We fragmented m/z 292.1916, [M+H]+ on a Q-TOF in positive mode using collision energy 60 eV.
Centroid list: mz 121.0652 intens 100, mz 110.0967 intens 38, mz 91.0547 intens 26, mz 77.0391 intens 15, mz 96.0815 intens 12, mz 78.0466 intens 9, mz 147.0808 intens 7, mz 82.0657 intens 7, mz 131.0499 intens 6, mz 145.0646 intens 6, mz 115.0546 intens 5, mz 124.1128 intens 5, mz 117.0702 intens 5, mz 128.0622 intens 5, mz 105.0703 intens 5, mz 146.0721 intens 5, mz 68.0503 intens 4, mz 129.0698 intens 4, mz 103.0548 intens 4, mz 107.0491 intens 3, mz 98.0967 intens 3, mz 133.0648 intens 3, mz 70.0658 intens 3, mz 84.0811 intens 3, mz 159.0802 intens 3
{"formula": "C17H25NO3", "smiles": "CCC(C(=O)O)N1CCC(Cc2ccc(OC)cc2)CC1", "name": "2-{4-[(4-methoxyphenyl)methyl]piperidin-1-yl}butanoic acid"}
